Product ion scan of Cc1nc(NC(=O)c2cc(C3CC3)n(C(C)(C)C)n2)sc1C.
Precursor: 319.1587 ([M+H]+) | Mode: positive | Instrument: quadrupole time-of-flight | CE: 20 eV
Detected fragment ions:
129.0490 : 8,
135.0563 : 7,
191.1190 : 3,
263.0970 : 100,
319.1595 : 39
